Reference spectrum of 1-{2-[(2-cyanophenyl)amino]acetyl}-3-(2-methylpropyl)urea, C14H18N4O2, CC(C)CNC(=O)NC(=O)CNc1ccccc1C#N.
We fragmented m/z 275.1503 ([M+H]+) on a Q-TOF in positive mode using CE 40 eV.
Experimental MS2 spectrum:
101.0348, 6; 104.0497, 14; 131.0608, 100
